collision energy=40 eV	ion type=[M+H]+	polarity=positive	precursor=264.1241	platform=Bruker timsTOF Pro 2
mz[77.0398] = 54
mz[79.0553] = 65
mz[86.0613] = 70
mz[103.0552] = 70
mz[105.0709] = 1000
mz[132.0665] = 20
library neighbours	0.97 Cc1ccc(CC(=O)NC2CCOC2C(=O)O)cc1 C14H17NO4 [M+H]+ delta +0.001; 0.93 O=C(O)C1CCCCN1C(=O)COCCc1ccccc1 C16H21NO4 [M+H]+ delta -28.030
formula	C14H17NO4
fragments	105.0709 C8H9+; 103.0552 C8H7+; 86.0613 C4H8NO+; 79.0553 C6H7+; 77.0398 C6H5+
smiles	CC(C(=O)NC1CCOC1C(=O)O)c1ccccc1
